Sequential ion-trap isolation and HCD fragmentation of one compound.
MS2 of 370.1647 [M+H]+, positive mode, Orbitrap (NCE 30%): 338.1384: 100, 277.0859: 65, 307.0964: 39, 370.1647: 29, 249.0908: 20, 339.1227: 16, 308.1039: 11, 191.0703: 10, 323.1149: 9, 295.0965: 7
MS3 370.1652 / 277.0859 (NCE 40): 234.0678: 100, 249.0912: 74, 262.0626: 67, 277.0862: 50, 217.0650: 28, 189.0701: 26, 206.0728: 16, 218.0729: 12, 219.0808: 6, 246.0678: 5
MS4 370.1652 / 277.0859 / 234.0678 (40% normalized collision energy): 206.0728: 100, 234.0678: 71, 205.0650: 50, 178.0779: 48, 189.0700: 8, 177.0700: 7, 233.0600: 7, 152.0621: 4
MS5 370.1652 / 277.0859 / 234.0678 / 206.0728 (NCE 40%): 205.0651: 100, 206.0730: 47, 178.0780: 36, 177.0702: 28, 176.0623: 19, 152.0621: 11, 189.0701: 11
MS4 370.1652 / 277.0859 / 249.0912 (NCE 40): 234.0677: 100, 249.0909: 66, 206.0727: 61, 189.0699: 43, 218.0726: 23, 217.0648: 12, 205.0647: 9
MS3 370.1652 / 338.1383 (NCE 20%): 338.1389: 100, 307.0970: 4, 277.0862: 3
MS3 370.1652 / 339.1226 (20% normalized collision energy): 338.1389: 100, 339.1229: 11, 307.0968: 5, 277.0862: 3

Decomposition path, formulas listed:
C21H24NO5+, minus C3H11NO2 gives C18H13O3+, minus C2H3O gives C16H10O2+, minus CO gives C15H10O+
C21H24NO5+, minus C3H11NO2 gives C18H13O3+, minus CO gives C17H13O2+
C21H24NO5+, minus CH4O gives C20H20NO4+
C21H24NO5+, minus CH5N gives C20H19O5+
Give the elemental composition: C21H23NO5
Natural-product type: Alkaloids; Tyrosine alkaloids
What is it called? Fumaritridine
Molecular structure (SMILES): COc1cc2c(cc1O)C1(OC)Cc3ccc4c(c3C1N(C)CC2)OCO4
Which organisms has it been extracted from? Fumaria rostellata
